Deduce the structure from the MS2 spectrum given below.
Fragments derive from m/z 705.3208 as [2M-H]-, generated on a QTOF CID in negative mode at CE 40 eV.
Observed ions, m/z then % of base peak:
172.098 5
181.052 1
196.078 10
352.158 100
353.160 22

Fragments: 196.078 C10H11FNO2-; 172.098 C8H14NO3-
Formula: C18H24FNO5
Groups: carboxylic acid; amide; methoxy; benzene ring; aryl fluoride
Smiles: COc1ccc(CCC(=O)NCC(C(=O)O)C2CCOCC2)cc1F
